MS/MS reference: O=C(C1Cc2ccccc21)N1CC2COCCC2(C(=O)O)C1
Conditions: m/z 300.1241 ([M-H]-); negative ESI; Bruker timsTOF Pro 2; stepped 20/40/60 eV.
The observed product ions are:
- Intense, 30-100%: 170.082 [C8H12NO3-] / 256.135 [C16H18NO2-] / 300.125 [C17H18NO4-]
- Moderate, 5-30%: 144.046 [C9H6NO-] / 146.061 [C9H8NO-]
- Faint, 0-5%: 103.056 [C8H7-] / 124.077 [C7H10NO-] / 131.050 [C9H7O-] / 168.067 [C8H10NO3-]
